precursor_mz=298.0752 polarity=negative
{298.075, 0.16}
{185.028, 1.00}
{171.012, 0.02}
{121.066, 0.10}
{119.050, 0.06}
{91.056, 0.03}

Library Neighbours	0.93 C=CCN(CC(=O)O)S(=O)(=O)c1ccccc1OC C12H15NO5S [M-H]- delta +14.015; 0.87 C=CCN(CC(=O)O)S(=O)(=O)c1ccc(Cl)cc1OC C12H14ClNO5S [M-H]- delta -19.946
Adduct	[M-H]-
Candidate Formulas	C13H17NO5S (-0.9 ppm), C10H15F2NO7 (+2.7 ppm), C10H19Cl2N3O3 (+7.1 ppm); 36 CHNOPSFCl formulas within 10 ppm
Formula	C13H17NO5S
Precursor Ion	C13H16NO5S-
Fragments	185.028 C8H9O3S-; 121.066 C8H9O-; 119.050 C8H7O-
Smiles	c1(C)ccc(OC)c(S(=O)(=O)N2CCCC2C(=O)O)c1
Name	(2S)-1-(2-methoxy-5-methylbenzenesulfonyl)pyrrolidine-2-carboxylic acid
Instrument	Bruker timsTOF Pro 2
Collision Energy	stepped 20/40/60 eV
Ccs	165.5
